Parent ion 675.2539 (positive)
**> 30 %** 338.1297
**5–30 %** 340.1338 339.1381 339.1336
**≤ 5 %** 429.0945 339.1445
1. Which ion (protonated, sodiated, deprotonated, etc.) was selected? [2M+H]+
2. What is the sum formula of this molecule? C16H17F2N3O3
3. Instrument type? Bruker timsTOF Pro 2
4. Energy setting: 20 eV
5. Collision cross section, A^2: 241.5
